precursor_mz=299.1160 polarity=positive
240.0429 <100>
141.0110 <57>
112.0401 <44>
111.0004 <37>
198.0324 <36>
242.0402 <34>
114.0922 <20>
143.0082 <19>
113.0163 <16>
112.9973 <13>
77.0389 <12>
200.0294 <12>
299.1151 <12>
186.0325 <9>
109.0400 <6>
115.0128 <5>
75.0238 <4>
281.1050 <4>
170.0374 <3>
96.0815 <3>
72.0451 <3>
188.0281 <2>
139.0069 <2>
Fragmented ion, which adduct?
[M+H]+
Formula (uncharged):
C14H19ClN2O3
Moieties:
amide; benzene ring; aryl chloride
Write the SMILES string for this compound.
CCCNC(=O)CCNC(=O)COc1ccc(Cl)cc1
Q: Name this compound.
3-[2-(4-chlorophenoxy)acetamido]-N-propylpropanamide
Which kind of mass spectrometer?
Bruker timsTOF Pro 2
CE:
stepped 20/40/60 eV
Collision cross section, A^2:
177.4
